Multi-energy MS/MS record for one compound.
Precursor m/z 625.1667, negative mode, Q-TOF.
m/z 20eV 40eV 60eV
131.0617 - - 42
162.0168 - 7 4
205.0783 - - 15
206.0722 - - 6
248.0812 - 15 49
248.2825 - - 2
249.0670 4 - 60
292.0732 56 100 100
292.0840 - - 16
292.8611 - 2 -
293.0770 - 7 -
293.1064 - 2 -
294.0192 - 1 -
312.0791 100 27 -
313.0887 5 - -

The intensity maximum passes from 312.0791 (C16H11FN3O3-) at low energy to 292.0732 (C16H10N3O3-) at high energy.
Question: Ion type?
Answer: [2M-H]-
Question: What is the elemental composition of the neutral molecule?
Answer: C16H12FN3O3
Question: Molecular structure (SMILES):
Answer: O=C(Cc1n[nH]c2ccccc12)Nc1cc(C(=O)O)ccc1F
